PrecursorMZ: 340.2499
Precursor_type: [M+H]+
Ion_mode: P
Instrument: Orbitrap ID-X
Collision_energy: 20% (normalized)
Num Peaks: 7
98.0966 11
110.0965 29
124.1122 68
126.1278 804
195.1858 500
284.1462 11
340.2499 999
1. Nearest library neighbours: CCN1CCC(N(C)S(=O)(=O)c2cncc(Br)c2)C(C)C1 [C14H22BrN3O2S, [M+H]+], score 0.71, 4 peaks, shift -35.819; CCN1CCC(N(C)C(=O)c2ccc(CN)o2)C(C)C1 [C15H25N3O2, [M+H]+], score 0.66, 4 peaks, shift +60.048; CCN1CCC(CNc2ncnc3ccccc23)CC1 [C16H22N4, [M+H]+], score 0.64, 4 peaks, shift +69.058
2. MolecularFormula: C20H29N5
3. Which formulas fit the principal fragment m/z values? 195.1858 C12H23N2+, 126.1278 C8H16N+, 124.1122 C8H14N+
4. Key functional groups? tertiary amine, benzene ring, piperidine, pyrrolidine
5. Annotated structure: CCCN1CCC(N2CCCC2c2nc(-c3ccccc3)n[nH]2)CC1
6. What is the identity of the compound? 4-[2-(5-PHENYL-4H-1,2,4-TRIAZOL-3-YL)PYRROLIDIN-1-YL]-1-PROPYLPIPERIDINE
